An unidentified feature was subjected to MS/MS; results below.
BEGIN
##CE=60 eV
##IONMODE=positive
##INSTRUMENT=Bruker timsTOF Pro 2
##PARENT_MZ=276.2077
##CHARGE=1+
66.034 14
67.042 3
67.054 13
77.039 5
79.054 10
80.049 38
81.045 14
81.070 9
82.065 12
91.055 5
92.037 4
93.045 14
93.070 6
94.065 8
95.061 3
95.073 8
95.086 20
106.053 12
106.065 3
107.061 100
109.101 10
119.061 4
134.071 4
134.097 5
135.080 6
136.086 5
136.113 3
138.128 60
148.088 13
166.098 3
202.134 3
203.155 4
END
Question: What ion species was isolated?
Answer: [M+H]+
Question: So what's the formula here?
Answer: C16H25N3O
Question: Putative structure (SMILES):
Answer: COCc1nc(C)cc(N2CCC3(CCCCC3)C2)n1
